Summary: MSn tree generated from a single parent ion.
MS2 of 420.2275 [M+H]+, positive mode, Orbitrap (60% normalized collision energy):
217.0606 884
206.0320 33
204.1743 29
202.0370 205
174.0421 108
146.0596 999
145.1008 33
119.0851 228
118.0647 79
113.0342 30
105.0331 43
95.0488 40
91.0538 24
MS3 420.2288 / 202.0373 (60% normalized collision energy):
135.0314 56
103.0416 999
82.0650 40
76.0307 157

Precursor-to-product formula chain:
C25H30N3O3+, minus C15H24N gives C10H6N2O3+
1. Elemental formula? C25H29N3O3
2. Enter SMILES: Cc1ccc(CC2CCN(C(=O)c3ccc(C4(C)NC(=O)NC4=O)cc3)CC2)cc1C
